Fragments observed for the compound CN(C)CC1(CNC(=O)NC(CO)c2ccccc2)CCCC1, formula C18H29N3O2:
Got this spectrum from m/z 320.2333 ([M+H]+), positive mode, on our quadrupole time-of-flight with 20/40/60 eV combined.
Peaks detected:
67.055 38 C5H7+
77.039 38 C6H5+
93.070 31 C7H9+
95.086 194 C7H11+
103.055 115 C8H7+
112.112 30 C7H14N+
121.065 40 C8H9O+
140.144 109 C9H18N+
157.170 73 C9H21N2+
183.150 999 C10H19N2O+
275.175 30 C16H23N2O2+
320.234 435 C18H30N3O2+
